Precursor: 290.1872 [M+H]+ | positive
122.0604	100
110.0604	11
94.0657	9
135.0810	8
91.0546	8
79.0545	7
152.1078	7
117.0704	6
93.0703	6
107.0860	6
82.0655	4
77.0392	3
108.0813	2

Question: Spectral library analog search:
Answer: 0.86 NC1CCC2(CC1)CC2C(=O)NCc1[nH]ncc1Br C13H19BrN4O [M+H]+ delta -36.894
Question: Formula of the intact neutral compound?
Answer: C16H23N3O2
Question: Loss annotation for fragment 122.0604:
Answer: C9H16N2O
Question: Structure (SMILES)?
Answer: Cc1c[nH]c(=O)c(CNC(=O)C2CC23CCC(N)CC3)c1
Question: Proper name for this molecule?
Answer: 6-amino-N-[(5-methyl-2-oxo-1,2-dihydropyridin-3-yl)methyl]spiro[2.5]octane-1-carboxamide
Question: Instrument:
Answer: Bruker timsTOF Pro 2
Question: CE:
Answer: 40 eV
Question: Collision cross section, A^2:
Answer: 168.0
